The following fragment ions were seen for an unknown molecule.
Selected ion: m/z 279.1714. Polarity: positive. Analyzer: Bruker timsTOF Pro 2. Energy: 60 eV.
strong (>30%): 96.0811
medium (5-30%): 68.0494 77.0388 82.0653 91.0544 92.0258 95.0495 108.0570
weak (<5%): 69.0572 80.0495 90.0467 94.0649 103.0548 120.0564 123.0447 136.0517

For [M+H]+ the neutral molecule weighs 279.1714 - 1.0073 = 278.1641.
Within 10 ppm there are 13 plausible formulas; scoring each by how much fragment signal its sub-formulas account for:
C15H22N2O3 +3.9 ppm, 100%
C13H19FN6 -5.0 ppm, 96%
C8H19FN8O2 +9.4 ppm, 87%
With C15H22N2O3, the peak at m/z 123.0447 becomes C7H7O2+; with C13H19FN6 it stays unassigned.
Highest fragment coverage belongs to C15H22N2O3, which deviates by +3.9 ppm and has RDBE 6.
With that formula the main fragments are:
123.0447 C7H7O2+, loss of C8H16N2O
108.0570 C7H8O+, loss of C8H15N2O2
96.0811 C6H10N+, loss of C9H13NO3
95.0495 C6H7O+, loss of C9H16N2O2
92.0258 C6H4O+, loss of C9H19N2O2
91.0544 C7H7+, loss of C8H16N2O3
82.0653 C5H8N+, loss of C10H15NO3
77.0388 C6H5+, loss of C9H18N2O3; phenyl
68.0494 C4H6N+, loss of C11H17NO3
These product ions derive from COc1ccc(OCCN2CCCC2CC(N)=O)cc1, molecular formula C15H22N2O3.
Configuration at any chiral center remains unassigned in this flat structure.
